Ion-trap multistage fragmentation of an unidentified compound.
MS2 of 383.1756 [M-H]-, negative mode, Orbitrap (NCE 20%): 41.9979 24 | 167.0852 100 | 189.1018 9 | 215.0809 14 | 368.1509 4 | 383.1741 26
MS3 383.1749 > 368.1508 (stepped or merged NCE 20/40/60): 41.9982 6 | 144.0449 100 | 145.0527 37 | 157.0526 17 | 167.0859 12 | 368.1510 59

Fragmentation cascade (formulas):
C25H23N2O2- -(CH3)-> C24H20N2O2-
Formula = C25H24N2O2
Smiles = COc1ccc2[nH]cc(CCNC(=O)C(c3ccccc3)c3ccccc3)c2c1
